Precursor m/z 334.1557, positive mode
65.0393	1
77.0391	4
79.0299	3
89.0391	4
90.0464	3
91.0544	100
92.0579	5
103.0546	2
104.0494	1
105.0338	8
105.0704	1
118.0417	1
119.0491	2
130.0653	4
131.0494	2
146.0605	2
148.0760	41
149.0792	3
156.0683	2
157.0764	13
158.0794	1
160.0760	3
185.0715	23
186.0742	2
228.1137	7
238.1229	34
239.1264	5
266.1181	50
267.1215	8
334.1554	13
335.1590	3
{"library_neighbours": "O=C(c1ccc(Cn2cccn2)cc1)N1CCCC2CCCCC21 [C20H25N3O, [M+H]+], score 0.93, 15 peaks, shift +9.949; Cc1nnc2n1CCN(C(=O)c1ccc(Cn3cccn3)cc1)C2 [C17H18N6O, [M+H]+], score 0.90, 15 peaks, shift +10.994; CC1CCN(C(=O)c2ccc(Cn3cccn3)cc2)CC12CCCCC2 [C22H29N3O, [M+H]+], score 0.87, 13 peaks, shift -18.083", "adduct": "[M+H]+", "neutral_mass": "333.1477", "formula": "C20H19N3O2", "diagnostic_ions": "105.0338 = benzoyl; 91.0544 = benzyl/tropylium; 77.0391 = phenyl", "groups": "amide, benzene ring, pyrazole", "smiles": "O=C(c1ccc(Cn2cccn2)cc1)N1CCOc2ccccc2C1", "instrument": "Bruker timsTOF Pro 2", "collision_energy": "20/40/60 eV combined", "ccs": "184.5"}
